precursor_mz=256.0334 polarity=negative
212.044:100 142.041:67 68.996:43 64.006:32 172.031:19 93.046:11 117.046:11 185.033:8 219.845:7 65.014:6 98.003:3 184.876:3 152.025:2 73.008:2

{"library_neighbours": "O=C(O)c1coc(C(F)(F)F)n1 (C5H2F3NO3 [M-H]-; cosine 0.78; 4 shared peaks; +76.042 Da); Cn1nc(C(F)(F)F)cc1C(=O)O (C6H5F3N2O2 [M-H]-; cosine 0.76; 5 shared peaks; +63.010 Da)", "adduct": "[M-H]-", "candidate_formulas": "C9H17Cl2NOS (-0.4 ppm), C8H11N5OS2 (+0.7 ppm), C10H6F3N3O2 (-2.1 ppm); 13 CHNOPSFCl formulas within 5 ppm", "formula": "C10H6F3N3O2", "neutral_losses": "CO2 (carbon dioxide) to 212.044", "smiles": "O=C(O)c1cnn(-c2ccccn2)c1C(F)(F)F", "instrument": "Orbitrap ID-X, MSn scans merged into one pseudo-MS2", "collision_energy": "NCE 15/20/40/60 merged"}
